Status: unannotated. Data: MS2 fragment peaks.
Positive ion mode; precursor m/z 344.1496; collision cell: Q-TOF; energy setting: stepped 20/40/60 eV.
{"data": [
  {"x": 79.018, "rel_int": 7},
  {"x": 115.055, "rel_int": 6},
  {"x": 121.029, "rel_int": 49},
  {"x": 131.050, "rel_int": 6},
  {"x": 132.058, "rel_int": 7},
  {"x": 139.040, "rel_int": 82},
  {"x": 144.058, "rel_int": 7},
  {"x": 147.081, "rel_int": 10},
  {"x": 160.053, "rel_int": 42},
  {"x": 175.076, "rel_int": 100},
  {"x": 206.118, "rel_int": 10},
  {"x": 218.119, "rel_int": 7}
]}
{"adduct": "[M+H]+", "fragments": "175.076 C11H11O2+; 139.040 C7H7O3+; 121.029 C7H5O2+", "formula": "C19H21NO5", "rdbe": "10", "smiles": "C(c1cc(C(=O)O)c(C)o1)N(C)C(=O)C1CC1c1cccc(OC)c1"}
